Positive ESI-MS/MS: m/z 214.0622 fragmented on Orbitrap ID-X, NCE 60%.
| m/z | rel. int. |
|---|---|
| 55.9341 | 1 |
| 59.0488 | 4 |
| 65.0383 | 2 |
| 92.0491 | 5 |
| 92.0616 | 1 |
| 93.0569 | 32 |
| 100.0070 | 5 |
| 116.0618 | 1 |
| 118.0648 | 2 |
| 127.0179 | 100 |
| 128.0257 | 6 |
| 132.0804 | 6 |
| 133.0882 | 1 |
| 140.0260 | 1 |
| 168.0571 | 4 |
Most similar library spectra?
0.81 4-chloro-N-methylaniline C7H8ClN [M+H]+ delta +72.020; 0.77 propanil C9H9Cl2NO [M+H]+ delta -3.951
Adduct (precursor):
[M+H]+
Formula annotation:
C10H12ClNO2
Give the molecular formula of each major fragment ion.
168.0571 C9H11ClN+, 132.0804 C9H10N+, 128.0257 C6H7ClN+, 93.0569 C6H7N+, 92.0491 C6H6N+, 59.0488 C3H7O+
Number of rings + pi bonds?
5
Structure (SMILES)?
CC(C)(Nc1ccc(Cl)cc1)C(=O)O
